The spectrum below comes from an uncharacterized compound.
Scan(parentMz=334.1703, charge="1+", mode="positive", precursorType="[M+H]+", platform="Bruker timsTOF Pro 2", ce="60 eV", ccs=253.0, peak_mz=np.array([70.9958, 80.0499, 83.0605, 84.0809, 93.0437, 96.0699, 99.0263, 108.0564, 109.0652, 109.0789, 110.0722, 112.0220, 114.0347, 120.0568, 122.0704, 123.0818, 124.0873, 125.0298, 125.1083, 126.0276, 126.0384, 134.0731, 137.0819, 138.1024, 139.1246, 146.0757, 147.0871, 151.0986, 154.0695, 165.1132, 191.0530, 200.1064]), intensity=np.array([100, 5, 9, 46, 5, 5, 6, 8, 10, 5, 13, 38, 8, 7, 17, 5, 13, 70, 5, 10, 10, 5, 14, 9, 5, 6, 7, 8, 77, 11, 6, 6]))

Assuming [M+H]+, subtracting the adduct gives 334.1703 - 1.0073 = 333.1630 Da for the neutral.
For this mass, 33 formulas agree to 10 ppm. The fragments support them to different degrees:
C13H24FN5O2S -1.4 ppm, 96%
C16H23N5OS +2.1 ppm, 97%
C14H28N3O2PS -2.9 ppm, 90%
C15H28ClN3OS -3.4 ppm, 89%
C13H27N5OS2 -8.0 ppm, 94%
Fragment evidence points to C16H23N5OS; deviation +2.1 ppm, 8 rings plus double bonds.
What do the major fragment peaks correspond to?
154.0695 C8H12NS+, loss of C8H12N4O
137.0819 C6H9N4+, loss of C10H15NOS
125.0298 C6H7NS+, loss of C10H17N4O
124.0873 C6H10N3+, loss of C10H14N2OS
122.0704 C6H8N3+, loss of C10H16N2OS
112.0220 C5H6NS+, loss of C11H18N4O
110.0722 C5H8N3+, loss of C11H16N2OS
Annotated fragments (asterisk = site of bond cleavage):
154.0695 *Cc1csc(CCCC)n1
124.0873 *CCN(*)c1cnn(C)c1
122.0704 *CCN(*)c1cnn(C)c1
110.0722 *CN(*)c1cnn(C)c1
Annotation: CCCCc1nc(CN2CCN(c3cnn(C)c3)C(=O)C2)cs1, C16H23N5OS
